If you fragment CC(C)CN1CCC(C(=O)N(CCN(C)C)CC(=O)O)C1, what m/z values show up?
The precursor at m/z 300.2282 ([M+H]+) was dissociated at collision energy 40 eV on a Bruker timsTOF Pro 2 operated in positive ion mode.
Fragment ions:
MAJOR (30-100%): 154.1232 [C9H16NO+] 170.0816 [C8H12NO3+]
MODERATE (5-30%): 69.0338 [C4H5O+] 70.0653 [C4H8N+] 72.0809 [C4H10N+] 98.0603 [C5H8NO+] 126.0916 [C7H12NO+]
MINOR (0-5%): 80.0499 [C5H6N+] 84.0809 [C5H10N+] 102.0550 [C4H8NO2+] 112.0757 [C6H10NO+] 126.1276 [C8H16N+] 136.1126 [C9H14N+] 140.1066 [C8H14NO+] 172.1332
